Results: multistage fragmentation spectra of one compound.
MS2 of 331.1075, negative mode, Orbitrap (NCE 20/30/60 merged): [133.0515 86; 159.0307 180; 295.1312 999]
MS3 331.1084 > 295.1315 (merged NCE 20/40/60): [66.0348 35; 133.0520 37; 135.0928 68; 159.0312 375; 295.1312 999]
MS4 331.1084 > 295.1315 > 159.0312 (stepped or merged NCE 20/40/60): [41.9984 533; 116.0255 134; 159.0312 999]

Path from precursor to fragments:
C15H16ClN6O- -(ClH)-> C15H15N6O- -(C8H12N2)-> C7H3N4O-
Q: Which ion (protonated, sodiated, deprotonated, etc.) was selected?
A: [M+Cl]-
Q: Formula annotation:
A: C15H16N6O
Q: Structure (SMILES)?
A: C1CCCc2c1nn(C)c2C(=O)Nc1ccc2ncnn2c1
